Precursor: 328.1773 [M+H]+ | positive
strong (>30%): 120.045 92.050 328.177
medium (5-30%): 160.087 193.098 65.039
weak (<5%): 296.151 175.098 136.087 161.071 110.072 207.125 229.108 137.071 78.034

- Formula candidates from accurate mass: C17H21N5O2 (+1.5 ppm), C9H25N7O4S (+3.5 ppm), C16H26ClN3O2 (-4.1 ppm); 30 CHNOPSFCl formulas within 10 ppm
- Anyone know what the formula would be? C17H21N5O2
- Elucidated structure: COC1CC(c2nc(C3CC3)n[nH]2)N(C(=O)c2ccc(C)nc2)C1
- Proper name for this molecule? 5-[(2S,4R)-2-(3-cyclopropyl-1H-1,2,4-triazol-5-yl)-4-methoxypyrrolidine-1-carbonyl]-2-methylpyridine
- Which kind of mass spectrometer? Bruker timsTOF Pro 2
- Energy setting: 20/40/60 eV combined
- CCS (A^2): 182.3
